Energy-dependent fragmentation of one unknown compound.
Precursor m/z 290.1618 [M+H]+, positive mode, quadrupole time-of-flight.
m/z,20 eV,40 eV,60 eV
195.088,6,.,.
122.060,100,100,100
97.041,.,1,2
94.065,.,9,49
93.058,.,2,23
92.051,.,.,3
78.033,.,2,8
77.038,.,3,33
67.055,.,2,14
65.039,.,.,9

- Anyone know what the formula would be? C14H19N5O2
- Suggested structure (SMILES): Cc1ccn(C)c1C(=O)N1CCC(O)(Cn2ccnn2)C1
